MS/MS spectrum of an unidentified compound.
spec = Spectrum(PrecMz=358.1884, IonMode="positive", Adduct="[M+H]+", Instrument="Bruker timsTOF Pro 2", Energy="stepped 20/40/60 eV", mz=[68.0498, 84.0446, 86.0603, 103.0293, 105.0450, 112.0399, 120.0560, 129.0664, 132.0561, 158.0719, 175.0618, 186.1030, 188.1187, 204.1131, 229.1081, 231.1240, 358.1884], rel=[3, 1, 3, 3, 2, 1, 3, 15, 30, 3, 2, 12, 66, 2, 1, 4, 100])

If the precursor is [M+H]+, then M = 358.1884 - 1.0073 = 357.1811 Da.
The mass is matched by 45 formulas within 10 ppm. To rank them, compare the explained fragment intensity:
C18H23N5O3 +2.9 ppm, 100%
C12H24N9O2P +5.8 ppm, 99%
C13H21F2N9O -7.2 ppm, 99%
C16H28N3O4P -1.7 ppm, 90%
Selected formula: C18H23N5O3 (error +2.9 ppm, RDBE 10).
Product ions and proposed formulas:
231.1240 C12H15N4O+, loss of C6H9NO2
158.0719 C9H8N3+, loss of C9H16N2O3
132.0561 C7H6N3+, loss of C11H18N2O3
86.0603 C4H8NO+, loss of C14H16N4O2
68.0498 C4H6N+, loss of C14H18N4O3
Substructure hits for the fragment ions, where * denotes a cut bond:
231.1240 *c1nc(-c2ccnc(N3CCCCC3)c2)no1
86.0603 *C1CC(O)CN1*
The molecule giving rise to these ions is CC(=O)N1CC(O)CC1c1nc(-c2ccnc(N3CCCCC3)c2)no1 (C18H23N5O3).
